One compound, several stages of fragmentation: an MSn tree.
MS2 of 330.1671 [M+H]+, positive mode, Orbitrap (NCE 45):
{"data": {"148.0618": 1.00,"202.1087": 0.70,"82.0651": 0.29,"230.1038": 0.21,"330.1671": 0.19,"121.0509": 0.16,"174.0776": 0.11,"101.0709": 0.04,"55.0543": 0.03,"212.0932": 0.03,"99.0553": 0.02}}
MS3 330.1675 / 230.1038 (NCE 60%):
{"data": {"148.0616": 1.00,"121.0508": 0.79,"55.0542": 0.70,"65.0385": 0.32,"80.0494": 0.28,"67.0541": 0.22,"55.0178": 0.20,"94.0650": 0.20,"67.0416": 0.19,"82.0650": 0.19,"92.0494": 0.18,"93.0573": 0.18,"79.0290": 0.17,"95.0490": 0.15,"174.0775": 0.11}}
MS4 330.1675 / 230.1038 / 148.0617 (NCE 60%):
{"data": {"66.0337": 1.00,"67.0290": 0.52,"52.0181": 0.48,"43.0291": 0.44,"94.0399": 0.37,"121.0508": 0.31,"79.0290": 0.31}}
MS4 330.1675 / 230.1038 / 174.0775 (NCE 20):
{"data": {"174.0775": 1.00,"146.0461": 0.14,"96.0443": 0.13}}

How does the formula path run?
C15H20N7O2+, minus C4H8N2O gives C11H12N5O+, minus C5H6O gives C6H6N5+
C15H20N7O2+, minus C4H8N2O gives C11H12N5O+, minus C3H4O gives C8H8N5+
FORMULA	C15H19N7O2
SMILES	O=C1CN(C(=O)C2CCN(c3ccc4nncn4n3)CC2)CCN1
